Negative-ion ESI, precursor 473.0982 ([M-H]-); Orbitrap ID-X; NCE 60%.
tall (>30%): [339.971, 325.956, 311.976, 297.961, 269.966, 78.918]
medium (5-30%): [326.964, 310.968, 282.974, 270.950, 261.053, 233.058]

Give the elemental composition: C22H24BrFN4O2. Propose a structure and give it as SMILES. COc1cc2c(Nc3ccc(Br)cc3F)ncnc2cc1OCC1CCN(C)CC1. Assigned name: Vandetanib.
